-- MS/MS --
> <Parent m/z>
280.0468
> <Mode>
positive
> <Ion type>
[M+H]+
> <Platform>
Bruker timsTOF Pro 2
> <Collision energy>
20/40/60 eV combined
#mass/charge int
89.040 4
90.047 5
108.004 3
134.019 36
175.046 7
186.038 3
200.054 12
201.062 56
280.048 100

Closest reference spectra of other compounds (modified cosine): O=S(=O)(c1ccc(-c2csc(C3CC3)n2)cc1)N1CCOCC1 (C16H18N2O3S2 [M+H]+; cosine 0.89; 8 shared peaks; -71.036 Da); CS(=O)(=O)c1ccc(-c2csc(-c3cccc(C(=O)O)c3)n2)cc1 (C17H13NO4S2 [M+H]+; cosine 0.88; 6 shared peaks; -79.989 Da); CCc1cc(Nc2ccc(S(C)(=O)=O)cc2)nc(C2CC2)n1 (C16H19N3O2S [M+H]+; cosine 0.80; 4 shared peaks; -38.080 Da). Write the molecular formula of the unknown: C13H13NO2S2. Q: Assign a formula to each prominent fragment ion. 201.062 C12H11NS+, 200.054 C12H10NS+, 186.038 C11H8NS+, 175.046 C10H9NS+. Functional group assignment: sulfone, benzene ring, thiazole. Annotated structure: CS(=O)(=O)c1ccc(-c2csc(C3CC3)n2)cc1.
